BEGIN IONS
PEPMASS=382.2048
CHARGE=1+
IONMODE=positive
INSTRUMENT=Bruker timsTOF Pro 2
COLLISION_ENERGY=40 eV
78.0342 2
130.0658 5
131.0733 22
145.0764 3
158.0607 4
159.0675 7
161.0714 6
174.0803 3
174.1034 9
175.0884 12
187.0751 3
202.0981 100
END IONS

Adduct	[M+H]+
Formula	C21H24FN5O
Smiles	Cc1nn(C)c(Oc2cccnc2)c1CN1CCN(c2ccccc2F)CC1
